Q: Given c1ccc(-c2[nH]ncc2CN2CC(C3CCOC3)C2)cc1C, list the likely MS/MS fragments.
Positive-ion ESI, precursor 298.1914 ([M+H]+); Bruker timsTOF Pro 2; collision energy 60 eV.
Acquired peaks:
|ProductMz|height|annotation|
|:-:|:-:|:-:|
|144.082|100||
|127.055|89||
|117.069|71||
|155.062|66|C10H7N2+|
|154.066|64|C11H8N+|
|115.055|62||
|130.066|59||
|91.055|47|C7H7+|
|156.069|44|C10H8N2+|
|143.074|39||
|129.059|32||
|103.055|29||
